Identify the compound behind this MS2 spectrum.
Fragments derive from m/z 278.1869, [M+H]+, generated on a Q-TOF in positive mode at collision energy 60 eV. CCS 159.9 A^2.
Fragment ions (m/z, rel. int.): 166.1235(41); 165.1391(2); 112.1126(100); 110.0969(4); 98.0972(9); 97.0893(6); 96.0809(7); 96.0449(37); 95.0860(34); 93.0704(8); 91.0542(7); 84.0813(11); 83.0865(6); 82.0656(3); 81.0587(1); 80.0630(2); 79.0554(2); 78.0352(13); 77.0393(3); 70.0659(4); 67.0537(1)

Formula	C15H23N3O2
Smiles	CC1CCCN(C(=O)CCn2ccccc2=O)C1CN
Name	1-{3-[2-(aminomethyl)-3-methylpiperidin-1-yl]-3-oxopropyl}-1,2-dihydropyridin-2-one
